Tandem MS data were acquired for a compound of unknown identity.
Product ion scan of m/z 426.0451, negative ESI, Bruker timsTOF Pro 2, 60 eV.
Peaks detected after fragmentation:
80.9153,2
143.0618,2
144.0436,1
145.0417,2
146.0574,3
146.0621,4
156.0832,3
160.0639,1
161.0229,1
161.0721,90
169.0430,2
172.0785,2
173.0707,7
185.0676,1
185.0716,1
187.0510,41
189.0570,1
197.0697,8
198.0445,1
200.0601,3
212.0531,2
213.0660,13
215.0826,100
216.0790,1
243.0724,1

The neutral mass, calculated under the [M-H]- assumption, is 426.0451 + 1.0073 = 427.0524 Da.
The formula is C20H18BrN3O3 (-1.8 ppm, RDBE 13).
Assigned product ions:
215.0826 C12H11N2O2-, loss of C8H6BrNO
213.0660 C12H9N2O2-, loss of C8H8BrNO
187.0510 C10H7N2O2-, loss of C10H10BrNO
173.0707 C10H9N2O-, loss of C10H8BrNO2
161.0721 C9H9N2O-, loss of C11H8BrNO2
Explained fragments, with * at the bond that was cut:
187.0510 *C(=O)Nc1ccc2c(c1)CCC(=O)N2
161.0721 *Nc1ccc2c(c1)CCC(=O)N2
Annotation: O=C1CCc2cc(NC(=O)C3CC(=O)N(c4ccccc4Br)C3)ccc2N1, C20H18BrN3O3
